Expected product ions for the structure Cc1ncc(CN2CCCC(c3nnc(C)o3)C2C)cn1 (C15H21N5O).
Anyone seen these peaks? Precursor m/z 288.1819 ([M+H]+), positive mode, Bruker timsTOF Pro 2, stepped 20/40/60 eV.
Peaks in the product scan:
short, <5%: [138.1030 [C7H12N3+]]
medium, 5-30%: [109.0771 [C6H9N2+]	124.0879 [C6H10N3+]	137.0719 [C7H9N2O+]	166.0987 [C8H12N3O+]	180.1139 [C9H14N3O+]	182.1295 [C9H16N3O+]	231.1247 [C12H15N4O+]	246.1724 [C13H20N5+]	247.1559]
tall, >30%: [80.0502	107.0613 [C6H7N2+]	139.0881 [C7H11N2O+]	288.1826 [C15H22N5O+]]
CCS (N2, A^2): 172.9
